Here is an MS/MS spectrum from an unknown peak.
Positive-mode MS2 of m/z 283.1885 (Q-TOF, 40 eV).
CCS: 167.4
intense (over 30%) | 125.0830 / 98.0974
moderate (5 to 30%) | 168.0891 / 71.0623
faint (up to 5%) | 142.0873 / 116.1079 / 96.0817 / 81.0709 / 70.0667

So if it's [M+H]+, the molecule itself is 283.1885 - 1.0073 = 282.1812 Da.
Candidate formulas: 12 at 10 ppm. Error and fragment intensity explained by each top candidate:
C9H23FN6O3 -1.2 ppm, 96%
C12H22N6O2 +2.8 ppm, 100%
C10H27N4O3P -3.0 ppm, 96%
C12H22N6O2 is favoured by the fragmentation data (+2.8 ppm; RDBE 5).
Going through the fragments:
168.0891 C6H10N5O+, loss of C6H13NO
142.0873 C7H12NO2+, loss of C5H11N5
125.0830 C5H9N4+, loss of C7H14N2O2
116.1079 C6H14NO+, loss of C6H9N5O
98.0974 C6H12N+, loss of C6H11N5O2
71.0623 C3H7N2+, loss of C9H16N4O2
Putative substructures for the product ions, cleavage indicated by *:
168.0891 *C(=O)NCc1nnc(N(C)C)[nH]1
142.0873 *C(=O)N1CCCC(C)(O)C1
125.0830 *Cc1nnc(N(C)C)[nH]1
116.1079 *N1CCCC(C)(O)C1
The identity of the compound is CN(C)c1nnc(CNC(=O)N2CCCC(C)(O)C2)[nH]1, formula C12H22N6O2.
